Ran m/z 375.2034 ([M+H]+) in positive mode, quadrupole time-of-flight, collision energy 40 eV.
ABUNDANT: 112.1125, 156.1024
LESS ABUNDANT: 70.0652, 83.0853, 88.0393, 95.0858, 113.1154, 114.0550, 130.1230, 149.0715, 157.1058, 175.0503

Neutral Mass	374.1954
Formula	C19H26N4O4
Rdbe	9
Groups	alcohol; methoxy; urea; benzene ring; piperidine
Smiles	COc1ccccc1-c1noc(C(C)NC(=O)N2CCC(C(C)O)CC2)n1
